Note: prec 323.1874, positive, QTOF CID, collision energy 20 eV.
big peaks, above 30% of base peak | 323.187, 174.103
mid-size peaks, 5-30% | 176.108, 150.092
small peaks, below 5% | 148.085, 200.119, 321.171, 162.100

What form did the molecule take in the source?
[M+H]+
State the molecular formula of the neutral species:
C19H22N4O
Propose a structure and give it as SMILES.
COc1cccc(N2CCN(c3nc(C)cc(C)c3C#N)CC2)c1
